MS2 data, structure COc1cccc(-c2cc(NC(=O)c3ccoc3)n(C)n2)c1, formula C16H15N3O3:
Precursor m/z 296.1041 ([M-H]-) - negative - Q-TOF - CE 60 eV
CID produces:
186.067 -> 999 <C10H8N3O->
118.030 -> 445
159.057 -> 203
117.035 -> 156
187.075 -> 153
185.058 -> 106
158.071 -> 104 <C9H8N3->
212.046 -> 85 <C11H6N3O2->
90.034 -> 76
199.038 -> 63
89.039 -> 60 <C7H5->
171.043 -> 59
157.064 -> 46
145.042 -> 41
172.051 -> 35 <C9H6N3O->
169.041 -> 33 <C10H5N2O->
159.080 -> 28
144.046 -> 25
214.059 -> 24
142.030 -> 23
